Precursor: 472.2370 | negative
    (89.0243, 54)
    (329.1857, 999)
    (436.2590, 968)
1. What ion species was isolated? [M+Cl]-
2. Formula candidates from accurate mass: C26H35N3O3 (-0.6 ppm), C23H39ClF3NO (+0.8 ppm), C19H41ClN5O2P (-2.4 ppm); 30 CHNOPSFCl formulas within 5 ppm
3. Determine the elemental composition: C26H35N3O3
4. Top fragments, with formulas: 436.2590 C26H34N3O3-; 329.1857 C19H25N2O3-
5. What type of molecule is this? N-phenylureas
6. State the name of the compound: IDO-IN-4
7. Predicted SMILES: Cc1ccc(NC(=O)Nc2cc(C3CC3C(=O)O)ccc2N(CC(C)C)CC(C)C)cc1
8. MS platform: Orbitrap ID-X
9. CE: 15% (normalized)
